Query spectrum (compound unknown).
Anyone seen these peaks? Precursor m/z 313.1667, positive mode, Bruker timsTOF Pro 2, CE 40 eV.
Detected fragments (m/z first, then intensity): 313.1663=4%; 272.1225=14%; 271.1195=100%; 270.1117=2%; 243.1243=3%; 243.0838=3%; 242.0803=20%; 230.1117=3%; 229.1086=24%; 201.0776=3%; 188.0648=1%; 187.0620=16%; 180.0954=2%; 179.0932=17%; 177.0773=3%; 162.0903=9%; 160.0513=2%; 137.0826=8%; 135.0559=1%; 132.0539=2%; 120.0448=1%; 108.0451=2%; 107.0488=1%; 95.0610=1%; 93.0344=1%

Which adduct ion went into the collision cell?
[M+H]+
What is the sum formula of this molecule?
C17H20N4O2
Molecular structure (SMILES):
c1nc2nc(CCC)cc(Oc3ccc(OC(C)C)cc3)n2n1
What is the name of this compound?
7-[4-(propan-2-yloxy)phenoxy]-5-propyl-[1,2,4]triazolo[1,5-a]pyrimidine
